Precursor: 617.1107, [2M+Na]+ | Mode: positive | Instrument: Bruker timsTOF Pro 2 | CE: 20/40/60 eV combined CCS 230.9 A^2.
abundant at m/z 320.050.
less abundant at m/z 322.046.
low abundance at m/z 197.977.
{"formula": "C12H15N3O2S2", "smiles": "Cc1ccccc1CS(=O)(=O)Nc1nnc(CC)s1"}
